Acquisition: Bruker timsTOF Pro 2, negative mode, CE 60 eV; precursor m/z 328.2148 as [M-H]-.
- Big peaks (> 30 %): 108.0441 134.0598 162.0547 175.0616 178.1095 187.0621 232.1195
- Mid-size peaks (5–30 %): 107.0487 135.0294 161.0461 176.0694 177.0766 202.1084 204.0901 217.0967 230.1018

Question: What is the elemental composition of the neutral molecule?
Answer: C18H27N5O
Question: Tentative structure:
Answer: O=C(Nc1cnc(N2CCNCC2)nc1)C1CC2(CCCCC2)C1
